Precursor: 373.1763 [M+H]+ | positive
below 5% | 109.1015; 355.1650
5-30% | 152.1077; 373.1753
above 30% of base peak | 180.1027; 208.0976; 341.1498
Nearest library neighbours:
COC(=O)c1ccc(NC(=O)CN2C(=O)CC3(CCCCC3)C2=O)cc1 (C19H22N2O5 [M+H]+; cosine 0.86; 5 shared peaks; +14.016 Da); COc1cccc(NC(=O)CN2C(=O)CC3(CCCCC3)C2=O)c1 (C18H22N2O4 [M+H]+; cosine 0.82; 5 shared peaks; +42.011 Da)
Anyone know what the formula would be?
C20H24N2O5
Putative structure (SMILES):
COC(=O)c1ccc(C)c(NC(=O)CN2C(=O)CC3(CCCCC3)C2=O)c1
Which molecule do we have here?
methyl 3-(2-{1,3-dioxo-2-azaspiro[4.5]decan-2-yl}acetamido)-4-methylbenzoate
Which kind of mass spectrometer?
Bruker timsTOF Pro 2
CE:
20 eV
Collision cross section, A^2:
191.2
